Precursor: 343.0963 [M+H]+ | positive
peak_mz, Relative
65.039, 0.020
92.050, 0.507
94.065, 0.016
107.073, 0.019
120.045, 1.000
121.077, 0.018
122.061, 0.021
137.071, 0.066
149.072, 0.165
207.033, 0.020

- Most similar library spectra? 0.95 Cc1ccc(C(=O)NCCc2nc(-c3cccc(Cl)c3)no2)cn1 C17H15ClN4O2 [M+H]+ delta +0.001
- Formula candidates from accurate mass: C17H15ClN4O2 (+2.0 ppm), C9H19ClN6O4S (+3.9 ppm), C14H18F4O3S (-6.6 ppm), C9H16F2N6O4S (-9.2 ppm); 105 CHNOPSFCl formulas within 10 ppm
- What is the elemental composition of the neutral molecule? C17H15ClN4O2
- Tentative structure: Cc1ccc(C(=O)NCCc2nc(-c3ccc(Cl)cc3)no2)cn1
- Instrument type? Bruker timsTOF Pro 2
- Which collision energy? 40 eV
- CCS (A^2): 180.1
